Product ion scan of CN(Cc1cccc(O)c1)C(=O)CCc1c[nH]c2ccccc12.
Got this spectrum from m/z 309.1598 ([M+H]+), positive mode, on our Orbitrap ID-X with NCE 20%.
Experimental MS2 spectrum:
{138.0914,100.0[C8H12NO+] 236.1072,67.4 130.0652,51.2[C9H8N+] 107.0492,44.9[C7H7O+] 172.0758,21.1[C11H10NO+] 309.1601,14.8[C19H21N2O2+] 278.1179,8.7[C18H16NO2+] 184.0759,7.5[C12H10NO+] 180.1021,2.9[C10H14NO2+] 144.0809,2.2[C10H10N+]}
